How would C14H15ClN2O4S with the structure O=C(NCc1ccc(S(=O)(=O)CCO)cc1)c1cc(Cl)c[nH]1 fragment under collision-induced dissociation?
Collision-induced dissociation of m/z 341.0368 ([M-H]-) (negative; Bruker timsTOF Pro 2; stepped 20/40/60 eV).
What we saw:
Product m/z  RelativeIntensity (%)  annotation
99.996  18  C4H3ClN-
155.017  3  C7H7O2S-
232.043  28
250.065  8
311.027  100  C13H12ClN2O3S-
323.027  3  C14H12ClN2O3S-
341.038  56  C14H14ClN2O4S-
CCS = 178.9
